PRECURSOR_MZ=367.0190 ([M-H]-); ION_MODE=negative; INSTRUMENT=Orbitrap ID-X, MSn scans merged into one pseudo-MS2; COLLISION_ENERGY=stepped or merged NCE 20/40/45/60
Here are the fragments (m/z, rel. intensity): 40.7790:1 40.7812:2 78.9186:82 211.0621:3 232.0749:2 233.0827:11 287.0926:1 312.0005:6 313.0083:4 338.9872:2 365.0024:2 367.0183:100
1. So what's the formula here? C17H13BrN4O
2. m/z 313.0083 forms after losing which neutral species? C3H2O
3. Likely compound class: Organoheterocyclic compounds > Diazanaphthalenes > Benzodiazines
4. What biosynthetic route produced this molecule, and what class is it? Alkaloids / Anthranilic acid alkaloids
5. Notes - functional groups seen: amide, aniline nitrogen, benzene ring, pyrimidine, aryl bromide
6. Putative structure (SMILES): C=CC(=O)Nc1ccc2ncnc(Nc3cccc(Br)c3)c2c1
7. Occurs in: Homo sapiens
